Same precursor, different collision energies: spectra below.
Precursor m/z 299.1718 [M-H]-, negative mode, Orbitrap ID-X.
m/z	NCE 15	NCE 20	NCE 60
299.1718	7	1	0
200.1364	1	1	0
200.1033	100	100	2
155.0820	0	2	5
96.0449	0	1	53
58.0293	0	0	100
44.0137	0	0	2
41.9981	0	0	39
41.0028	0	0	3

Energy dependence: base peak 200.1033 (C8H14N3O3-) at low CE -> 58.0293 (C2H4NO-) at high CE.
1. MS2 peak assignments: 200.1033 C8H14N3O3-, 96.0449 C5H6NO-, 58.0293 C2H4NO-, 41.9981 CNO-
2. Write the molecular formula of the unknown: C13H24N4O4
3. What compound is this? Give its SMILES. CCCCNC(=O)NC(=O)CN1CCCC(O)(C(N)=O)C1
4. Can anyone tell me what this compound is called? 1-{2-[(butylcarbamoyl)amino]-2-oxoethyl}-3-hydroxypiperidine-3-carboxamide
